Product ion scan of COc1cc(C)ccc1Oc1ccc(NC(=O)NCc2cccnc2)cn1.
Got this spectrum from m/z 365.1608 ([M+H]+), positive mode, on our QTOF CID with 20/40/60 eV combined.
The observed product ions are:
HIGH, 30-100%: 257.0926 [C14H13N2O3+]	365.1617 [C20H21N4O3+]	122.0731 [C6H8N3+]	225.0660 [C13H9N2O2+]
MID, 5-30%: 91.0545 [C7H7+]	121.0650 [C8H9O+]	135.0559 [C7H7N2O+]	92.0620 [C7H8+]	109.0764 [C6H9N2+]	107.0496 [C7H7O+]	242.0693
LOW, 0-5%: 109.0401 [C5H5N2O+]	81.0447 [C4H5N2+]	77.0388 [C6H5+]	199.0873 [C12H11N2O+]	93.0573 [C6H7N+]	79.0546 [C6H7+]	214.0743 [C12H10N2O2+]	92.0503 [C6H6N+]	241.0615 [C13H9N2O3+]
